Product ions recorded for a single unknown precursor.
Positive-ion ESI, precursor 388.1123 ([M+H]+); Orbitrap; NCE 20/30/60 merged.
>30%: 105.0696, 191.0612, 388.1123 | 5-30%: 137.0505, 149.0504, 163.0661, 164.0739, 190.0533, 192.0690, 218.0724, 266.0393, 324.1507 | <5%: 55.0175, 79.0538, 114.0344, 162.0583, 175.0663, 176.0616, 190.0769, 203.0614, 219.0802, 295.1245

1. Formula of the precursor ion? C19H19FN3O3S+
2. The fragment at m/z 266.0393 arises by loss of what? C8H10O
3. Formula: C19H18FN3O3S
4. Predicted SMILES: c1cc2nc3c(c(=O)n2cc1F)CN(S(=O)(=O)Cc1cccc(C)c1)CC3
